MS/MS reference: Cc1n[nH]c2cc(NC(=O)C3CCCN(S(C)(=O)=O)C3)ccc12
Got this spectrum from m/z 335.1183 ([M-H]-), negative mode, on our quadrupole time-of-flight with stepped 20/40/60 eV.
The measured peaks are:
strong (>30%): 146.0727 257.1410 335.1188
medium (5-30%): 118.0664 120.0131
weak (<5%): 78.9865 131.0484 158.0726
